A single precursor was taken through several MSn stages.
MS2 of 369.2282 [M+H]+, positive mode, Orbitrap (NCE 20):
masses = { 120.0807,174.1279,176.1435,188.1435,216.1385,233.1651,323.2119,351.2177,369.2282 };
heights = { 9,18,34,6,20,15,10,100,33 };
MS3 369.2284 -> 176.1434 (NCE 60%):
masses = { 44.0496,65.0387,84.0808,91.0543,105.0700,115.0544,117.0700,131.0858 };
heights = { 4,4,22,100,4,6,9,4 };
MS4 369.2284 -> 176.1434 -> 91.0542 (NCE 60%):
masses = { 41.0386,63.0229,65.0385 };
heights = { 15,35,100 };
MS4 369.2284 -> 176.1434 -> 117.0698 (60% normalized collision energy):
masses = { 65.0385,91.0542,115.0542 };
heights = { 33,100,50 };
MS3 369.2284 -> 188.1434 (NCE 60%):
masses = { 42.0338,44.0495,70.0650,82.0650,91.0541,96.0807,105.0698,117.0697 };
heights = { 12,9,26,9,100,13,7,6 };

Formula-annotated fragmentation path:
C21H29N4O2+ -(C9H11N3O2)-> C12H18N+ -(C5H11N)-> C7H7+
C21H29N4O2+ -(C9H11N3O2)-> C12H18N+ -(C3H9N)-> C9H9+
C21H29N4O2+ -(C8H11N3O2)-> C13H18N+
1. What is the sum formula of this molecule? C21H28N4O2
2. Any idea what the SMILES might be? O=C(Cn1cc(CC2(O)CCC2)nn1)N1CCC(Cc2ccccc2)CC1
